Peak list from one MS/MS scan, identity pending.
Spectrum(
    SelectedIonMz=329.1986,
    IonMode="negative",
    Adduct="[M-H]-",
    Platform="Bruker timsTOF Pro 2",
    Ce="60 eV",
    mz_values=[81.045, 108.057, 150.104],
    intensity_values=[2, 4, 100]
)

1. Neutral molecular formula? C18H26N4O2
2. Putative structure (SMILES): Cc1cc(NC(=O)C2CCN(C(=O)C3CC3)CC2)nc(C(C)C)n1
3. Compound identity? 1-cyclopropanecarbonyl-N-[6-methyl-2-(propan-2-yl)pyrimidin-4-yl]piperidine-4-carboxamide
